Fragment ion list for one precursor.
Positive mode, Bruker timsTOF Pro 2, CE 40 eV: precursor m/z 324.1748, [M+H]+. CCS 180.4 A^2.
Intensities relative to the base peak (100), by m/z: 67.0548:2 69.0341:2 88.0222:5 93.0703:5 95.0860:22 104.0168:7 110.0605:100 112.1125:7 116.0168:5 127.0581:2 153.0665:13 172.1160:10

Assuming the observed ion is [M+H]+, M is 324.1748 - 1.0073 = 323.1675 Da.
Entry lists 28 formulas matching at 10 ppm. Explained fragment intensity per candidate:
C13H26FN3O3S -1.1 ppm, 92%
C16H25N3O2S +2.4 ppm, 99%
C14H30NO3PS -2.7 ppm, 92%
C9H22FN9OS +7.2 ppm, 92%
C13H21N7O3 -9.5 ppm, 83%
Of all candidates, C16H25N3O2S explains the product ions best (+2.4 ppm, RDBE 6).
Fragment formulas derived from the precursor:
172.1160 C9H18NS+, loss of C7H8N2O2
153.0665 C7H9N2O2+, loss of C9H17NS
112.1125 C7H14N+, loss of C9H12N2O2S
110.0605 C6H8NO+, loss of C10H18N2OS
104.0168 C3H6NOS+, loss of C13H20N2O
95.0860 C7H11+, loss of C9H15N3O2S
88.0222 C3H6NS+, loss of C13H20N2O2
Which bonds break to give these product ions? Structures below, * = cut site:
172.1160 *N1CCSC2(CCCCC2)C1
153.0665 *C(=O)NCc1nc(C)c(C)o1
110.0605 *Cc1nc(C)c(C)o1
95.0860 *CC1(*)CCCCC1
Pretty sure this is Cc1nc(CNC(=O)N2CCSC3(CCCCC3)C2)oc1C - formula checks out as C16H25N3O2S.
